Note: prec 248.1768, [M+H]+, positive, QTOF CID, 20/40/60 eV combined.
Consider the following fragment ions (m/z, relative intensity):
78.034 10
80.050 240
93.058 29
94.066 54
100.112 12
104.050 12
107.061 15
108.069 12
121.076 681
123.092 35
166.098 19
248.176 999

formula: C14H21N3O
smiles: CN(Cc1ccncc1)C(=O)NC1CCCCC1
